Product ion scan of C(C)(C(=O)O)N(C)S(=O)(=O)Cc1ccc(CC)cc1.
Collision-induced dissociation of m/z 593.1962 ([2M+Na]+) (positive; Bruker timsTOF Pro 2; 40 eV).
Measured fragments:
(119.083,6%) (119.088,4%) (128.014,5%) (129.017,4%) (159.079,12%) (244.129,8%) (308.093,100%) [C13H19NNaO4S+]
